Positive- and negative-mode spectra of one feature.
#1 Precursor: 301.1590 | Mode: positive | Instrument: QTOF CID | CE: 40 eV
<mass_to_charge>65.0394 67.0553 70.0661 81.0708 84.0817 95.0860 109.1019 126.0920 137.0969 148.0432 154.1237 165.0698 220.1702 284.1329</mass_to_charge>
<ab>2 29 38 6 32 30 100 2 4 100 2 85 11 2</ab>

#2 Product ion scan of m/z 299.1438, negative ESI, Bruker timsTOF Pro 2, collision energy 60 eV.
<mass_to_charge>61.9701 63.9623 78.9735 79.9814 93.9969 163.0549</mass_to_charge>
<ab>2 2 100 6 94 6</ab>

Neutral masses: 300.1517 from 301.1590 as [M+H]+, 300.1511 from 299.1438 as [M-H]-.
formula: C14H24N2O3S
fragments: from the [M-H]- precursor, 163.0549 C5H11N2O2S-; 93.9969 CH4NO2S-; 79.9814 H2NO2S-; 78.9735 HNO2S-
smiles: NS(=O)(=O)CC1CCCN1C(=O)CC1CC2CCC1C2
name: [1-(2-{bicyclo[2.2.1]heptan-2-yl}acetyl)pyrrolidin-2-yl]methanesulfonamide
